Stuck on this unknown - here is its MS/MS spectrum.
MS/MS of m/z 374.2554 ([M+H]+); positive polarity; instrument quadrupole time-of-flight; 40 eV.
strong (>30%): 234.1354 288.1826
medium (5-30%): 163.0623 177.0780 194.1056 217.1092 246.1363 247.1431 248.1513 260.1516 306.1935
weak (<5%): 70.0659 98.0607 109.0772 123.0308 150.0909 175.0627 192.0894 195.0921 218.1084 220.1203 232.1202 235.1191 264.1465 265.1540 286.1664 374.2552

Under [M+H]+, neutral M equals 374.2554 - 1.0073 = 373.2481 Da.
20 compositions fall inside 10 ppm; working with C20H31N5O2 (+0.9 ppm; RDBE 8).
Fragment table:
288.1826 C15H22N5O+, loss of C5H10O
260.1516 C13H18N5O+, loss of C7H14O
248.1513 C12H18N5O+, loss of C8H14O
246.1363 C12H16N5O+, loss of C8H16O
234.1354 C11H16N5O+, loss of C9H16O
217.1092 C11H13N4O+, loss of C9H19NO
177.0780 C8H9N4O+, loss of C12H23NO
Annotation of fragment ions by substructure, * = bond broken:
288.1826 *C1CCN(c2nnc(C(=O)N3CCCC3)n2CC=C)CC1
217.1092 *C(=O)c1nnc(N2CCC(*)CC2)n1CC=C
177.0780 *Cn1c(*)nnc1C(=O)N1CCCC1
Final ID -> C=CCn1c(C(=O)N2CCCC2)nnc1N1CCC(OC2CCCC2)CC1 | C20H31N5O2
